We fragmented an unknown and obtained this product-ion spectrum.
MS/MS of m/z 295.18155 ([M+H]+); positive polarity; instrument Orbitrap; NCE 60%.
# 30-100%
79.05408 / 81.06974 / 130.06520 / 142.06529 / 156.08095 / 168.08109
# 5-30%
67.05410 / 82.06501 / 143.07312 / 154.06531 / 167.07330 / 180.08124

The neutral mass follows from [M+H]+ as 295.18155 - 1.0073 = 294.1743 Da.
With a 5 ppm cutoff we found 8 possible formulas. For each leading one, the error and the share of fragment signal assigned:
C16H23FN2O2 -0.3 ppm, 61%
C17H27O2P -2.0 ppm, 44%
C9H23FN8S -2.6 ppm, 69%
C19H22N2O +3.6 ppm, 100%
C9H20F2N8O +5.0 ppm, 87%
Fragments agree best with C19H22N2O, which has 10 rings plus double bonds and a +3.6 ppm error.
Top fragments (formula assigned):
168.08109 C12H10N+, loss of C7H13NO
142.06529 C10H8N+, loss of C9H15NO
130.06520 C9H8N+, loss of C10H15NO
81.06974 C6H9+, loss of C13H14N2O
79.05408 C6H7+, loss of C13H16N2O
We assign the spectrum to cinchonine, formula C19H22N2O, SMILES c12ccccc1nccc2C(O)C1CC2CCN1CC2C=C.
Biosynthetic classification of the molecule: Alkaloids > Tryptophan alkaloids
